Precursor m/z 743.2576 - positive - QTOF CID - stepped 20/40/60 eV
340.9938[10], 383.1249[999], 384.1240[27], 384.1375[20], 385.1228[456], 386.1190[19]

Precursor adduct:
[2M+Na]+
From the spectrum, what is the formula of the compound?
C18H21ClN4O2
